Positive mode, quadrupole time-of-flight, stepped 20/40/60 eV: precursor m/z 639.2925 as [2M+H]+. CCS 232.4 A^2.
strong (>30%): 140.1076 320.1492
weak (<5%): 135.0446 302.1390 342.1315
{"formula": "C17H21NO5", "fragments": "320.1492 C17H22NO5+, 302.1390 C17H20NO4+, 140.1076 C8H14NO+", "rdbe": "8", "groups": "carboxylic acid, amide, benzene ring, piperidine", "smiles": "O=C(O)CCC1CCCCN1C(=O)C1COc2ccccc2O1"}
